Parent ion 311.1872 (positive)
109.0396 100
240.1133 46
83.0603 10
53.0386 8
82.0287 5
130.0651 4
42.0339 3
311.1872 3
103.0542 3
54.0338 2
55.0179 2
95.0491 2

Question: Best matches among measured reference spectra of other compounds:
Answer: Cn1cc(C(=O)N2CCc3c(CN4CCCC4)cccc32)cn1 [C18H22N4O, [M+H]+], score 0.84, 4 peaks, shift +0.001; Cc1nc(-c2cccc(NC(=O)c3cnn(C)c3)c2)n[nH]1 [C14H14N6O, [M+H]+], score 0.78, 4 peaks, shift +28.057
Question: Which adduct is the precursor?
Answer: [M+H]+
Question: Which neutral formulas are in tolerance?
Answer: C18H22N4O (+1.8 ppm), C14H27FO6 (+2.4 ppm), C16H27N2O2P (-3.5 ppm), C14H30O5S (-4.7 ppm); 12 CHNOPSFCl formulas within 5 ppm
Question: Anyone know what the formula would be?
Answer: C18H22N4O
Question: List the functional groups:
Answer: amide; secondary amine; benzene ring; pyrazole
Question: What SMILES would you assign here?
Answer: Cn1cc(C(=O)Nc2ccc(C3CC3NCC3CC3)cc2)cn1
Question: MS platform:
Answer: Orbitrap ID-X, MSn scans merged into one pseudo-MS2
Question: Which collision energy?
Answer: merged NCE 15/20/40/60
